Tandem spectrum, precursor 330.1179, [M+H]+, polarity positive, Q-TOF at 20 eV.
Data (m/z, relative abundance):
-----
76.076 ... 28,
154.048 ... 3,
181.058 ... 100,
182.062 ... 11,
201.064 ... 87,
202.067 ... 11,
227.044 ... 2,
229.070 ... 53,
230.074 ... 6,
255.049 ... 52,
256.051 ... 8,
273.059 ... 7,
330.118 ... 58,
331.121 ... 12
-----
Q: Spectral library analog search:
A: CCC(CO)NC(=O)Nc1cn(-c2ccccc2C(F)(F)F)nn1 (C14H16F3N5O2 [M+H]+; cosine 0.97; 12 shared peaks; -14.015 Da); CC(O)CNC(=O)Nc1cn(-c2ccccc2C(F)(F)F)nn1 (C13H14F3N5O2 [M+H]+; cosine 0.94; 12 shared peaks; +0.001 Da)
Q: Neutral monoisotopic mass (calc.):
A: 329.1100
Q: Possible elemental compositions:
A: C12H21F2NO5S (-0.7 ppm), C10H24ClN5OS2 (-1.4 ppm), C13H14F3N5O2 (+2.0 ppm), C18H17ClFN3 (+3.4 ppm), C13H23ClF2NO2P (-5.1 ppm); 54 CHNOPSFCl formulas within 10 ppm
Q: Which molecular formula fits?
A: C13H14F3N5O2
Q: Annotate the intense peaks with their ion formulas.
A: 255.049 C10H6F3N4O+; 229.070 C9H8F3N4+; 76.076 C3H10NO+
Q: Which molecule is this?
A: 3-(1-hydroxypropan-2-yl)-1-{1-[2-(trifluoromethyl)phenyl]-1H-1,2,3-triazol-4-yl}urea
Q: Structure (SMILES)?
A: N(C(=O)Nc1cn(-c2ccccc2C(F)(F)F)nn1)C(C)CO
